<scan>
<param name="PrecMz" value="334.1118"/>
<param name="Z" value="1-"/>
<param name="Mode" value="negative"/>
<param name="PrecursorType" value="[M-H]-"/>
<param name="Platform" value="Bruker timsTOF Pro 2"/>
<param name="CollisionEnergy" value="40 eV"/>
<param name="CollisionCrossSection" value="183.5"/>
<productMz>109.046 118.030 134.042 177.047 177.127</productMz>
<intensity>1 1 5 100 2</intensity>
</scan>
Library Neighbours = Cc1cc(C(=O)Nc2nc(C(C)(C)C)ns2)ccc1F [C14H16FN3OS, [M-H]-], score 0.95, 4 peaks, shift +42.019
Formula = C18H14FN5O
Groups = amide; nitrile; benzene ring; aryl fluoride
Smiles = Cc1nc(NC(=O)c2ccc(C)c(F)c2)n(-c2ccc(C#N)cc2)n1
